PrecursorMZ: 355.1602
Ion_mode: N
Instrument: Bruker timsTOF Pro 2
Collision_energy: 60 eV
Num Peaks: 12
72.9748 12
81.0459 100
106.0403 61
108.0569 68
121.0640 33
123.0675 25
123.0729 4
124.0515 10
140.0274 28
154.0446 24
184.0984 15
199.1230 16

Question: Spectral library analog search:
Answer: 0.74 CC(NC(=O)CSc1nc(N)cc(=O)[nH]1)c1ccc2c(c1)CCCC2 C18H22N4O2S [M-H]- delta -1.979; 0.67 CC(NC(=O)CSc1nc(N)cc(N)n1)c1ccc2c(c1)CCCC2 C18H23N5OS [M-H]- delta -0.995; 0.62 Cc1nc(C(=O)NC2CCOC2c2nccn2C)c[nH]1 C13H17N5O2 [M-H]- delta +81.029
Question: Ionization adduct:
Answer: [M-H]-
Question: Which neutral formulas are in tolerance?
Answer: C19H24N4OS (+1.1 ppm), C17H26FN2O3P (+2.7 ppm), C11H28N6O3S2 (+2.9 ppm), C14H22ClFN8 (+9.8 ppm); 60 CHNOPSFCl formulas within 10 ppm
Question: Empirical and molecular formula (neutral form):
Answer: C19H24N4OS
Question: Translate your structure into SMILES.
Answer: Cc1cc(N)nc(SCC(=O)NC(C)c2ccc3c(c2)CCCC3)n1
